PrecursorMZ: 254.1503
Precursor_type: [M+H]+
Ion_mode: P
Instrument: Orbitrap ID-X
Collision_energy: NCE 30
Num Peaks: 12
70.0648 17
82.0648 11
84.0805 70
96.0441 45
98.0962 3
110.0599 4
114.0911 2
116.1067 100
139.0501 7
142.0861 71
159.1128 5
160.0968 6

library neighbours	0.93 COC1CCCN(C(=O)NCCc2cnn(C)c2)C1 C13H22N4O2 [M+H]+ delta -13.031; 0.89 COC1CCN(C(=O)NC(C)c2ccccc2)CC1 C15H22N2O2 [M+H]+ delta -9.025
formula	C12H19N3O3
rdbe	5
groups	methoxy, urea, piperidine
smiles	COC1CCCN(C(=O)NCc2ncoc2C)C1
